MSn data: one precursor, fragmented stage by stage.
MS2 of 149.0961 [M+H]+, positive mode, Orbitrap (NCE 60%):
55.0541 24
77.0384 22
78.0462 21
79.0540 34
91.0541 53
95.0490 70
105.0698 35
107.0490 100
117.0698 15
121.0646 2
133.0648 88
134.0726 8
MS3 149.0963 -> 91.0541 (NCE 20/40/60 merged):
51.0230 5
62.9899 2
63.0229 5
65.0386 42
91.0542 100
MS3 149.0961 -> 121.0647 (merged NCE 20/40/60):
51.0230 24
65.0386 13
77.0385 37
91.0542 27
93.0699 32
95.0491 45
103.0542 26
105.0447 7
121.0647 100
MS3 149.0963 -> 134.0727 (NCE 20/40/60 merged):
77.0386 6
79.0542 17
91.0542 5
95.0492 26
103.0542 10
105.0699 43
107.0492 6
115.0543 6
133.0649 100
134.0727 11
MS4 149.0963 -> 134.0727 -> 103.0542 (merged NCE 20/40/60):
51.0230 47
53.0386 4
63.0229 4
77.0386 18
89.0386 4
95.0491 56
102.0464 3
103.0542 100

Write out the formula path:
C10H13O+ -(C3H6O)-> C7H7+
C10H13O+ -(C2H4)-> C8H9O+
C10H13O+ -(CH3)-> C9H10O+ -(CH3O)-> C8H7+
1. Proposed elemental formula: C10H12O
2. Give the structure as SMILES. c1ccc(=O)ccc1C(C)C
3. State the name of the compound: Nezukone
